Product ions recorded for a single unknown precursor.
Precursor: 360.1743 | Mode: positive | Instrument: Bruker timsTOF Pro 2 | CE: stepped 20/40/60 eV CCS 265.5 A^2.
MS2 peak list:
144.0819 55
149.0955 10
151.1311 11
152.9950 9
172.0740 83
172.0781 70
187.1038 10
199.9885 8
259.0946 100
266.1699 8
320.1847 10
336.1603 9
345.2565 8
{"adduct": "[M+H]+", "neutral_mass": "359.1667", "precursor_ion": "C19H26N3O2S+", "fragments": "172.0781 C8H14NOS+, 172.0740 C11H10NO+", "formula": "C19H25N3O2S", "rdbe": "9", "groups": "amide; thioether; benzene ring; indole", "smiles": "Cc1cc(C)c2cc(C(=O)N3CSCC3C(=O)N(C)C(C)C)[nH]c2c1"}
